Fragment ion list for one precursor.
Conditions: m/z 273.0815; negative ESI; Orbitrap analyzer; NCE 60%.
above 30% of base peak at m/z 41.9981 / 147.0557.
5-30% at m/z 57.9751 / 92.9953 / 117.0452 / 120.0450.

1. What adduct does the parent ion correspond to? [M-H]-
2. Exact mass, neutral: 274.0888
3. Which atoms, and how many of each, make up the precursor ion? C13H13N4OS-
4. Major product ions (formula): 147.0557 C8H7N2O-, 120.0450 C7H6NO-, 117.0452 C7H5N2-, 41.9981 CNO-
5. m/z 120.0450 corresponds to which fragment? C7H6NO-
6. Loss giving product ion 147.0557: C5H6N2S
7. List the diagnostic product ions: 41.9981 = cyanate
8. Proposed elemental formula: C13H14N4OS
9. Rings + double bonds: 9
10. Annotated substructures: amide; pyridine; thiazole
11. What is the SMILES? Nc1nc2c(s1)CC(NC(=O)c1ccncc1)CC2
